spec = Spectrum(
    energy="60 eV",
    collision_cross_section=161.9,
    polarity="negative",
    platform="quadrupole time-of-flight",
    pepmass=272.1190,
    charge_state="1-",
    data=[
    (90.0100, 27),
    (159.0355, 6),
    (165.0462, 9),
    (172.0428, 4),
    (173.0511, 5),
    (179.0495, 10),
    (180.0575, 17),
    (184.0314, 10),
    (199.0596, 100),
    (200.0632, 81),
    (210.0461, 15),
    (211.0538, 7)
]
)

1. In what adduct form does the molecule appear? [M-H]-
2. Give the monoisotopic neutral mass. 273.1277
3. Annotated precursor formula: C15H15FN3O-
4. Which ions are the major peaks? 210.0461 C12H5FN3-, 200.0632 C11H7FN3-, 184.0314 C10H3FN3-, 173.0511 C10H6FN2-, 172.0428 C10H5FN2-, 165.0462 C11H5N2-
5. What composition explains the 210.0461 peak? C12H5FN3-
6. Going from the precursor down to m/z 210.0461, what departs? C3H10O
7. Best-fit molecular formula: C15H16FN3O
8. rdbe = 9
9. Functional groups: alcohol; nitrile; benzene ring; pyridine; aryl fluoride
10. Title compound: 6-fluoro-4-[(4-hydroxybutan-2-yl)amino]-8-methylquinoline-3-carbonitrile
11. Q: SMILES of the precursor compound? Cc1cc(F)cc2c(NC(C)CCO)c(C#N)cnc12
